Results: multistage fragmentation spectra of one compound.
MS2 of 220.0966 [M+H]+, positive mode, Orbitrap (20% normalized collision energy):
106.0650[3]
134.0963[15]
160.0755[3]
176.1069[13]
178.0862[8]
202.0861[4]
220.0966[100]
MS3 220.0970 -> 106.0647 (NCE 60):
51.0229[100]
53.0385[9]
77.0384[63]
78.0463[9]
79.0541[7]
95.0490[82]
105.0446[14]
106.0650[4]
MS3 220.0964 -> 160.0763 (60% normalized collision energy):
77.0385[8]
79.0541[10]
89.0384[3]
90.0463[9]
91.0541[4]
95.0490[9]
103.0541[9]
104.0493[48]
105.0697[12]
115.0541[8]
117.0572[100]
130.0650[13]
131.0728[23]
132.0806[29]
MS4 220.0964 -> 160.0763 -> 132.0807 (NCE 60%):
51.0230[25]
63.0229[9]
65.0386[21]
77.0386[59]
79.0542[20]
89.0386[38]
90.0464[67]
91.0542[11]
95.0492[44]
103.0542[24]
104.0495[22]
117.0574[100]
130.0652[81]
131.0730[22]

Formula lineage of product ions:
C12H14NO3+ -(C5H6O3)-> C7H8N+
C12H14NO3+ -(C2H4O2)-> C10H10NO+ -(CO)-> C9H10N+
1. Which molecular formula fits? C12H13NO3
2. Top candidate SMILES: O=C(O)c1ccc2c(c1)CCCN2C(C)=O
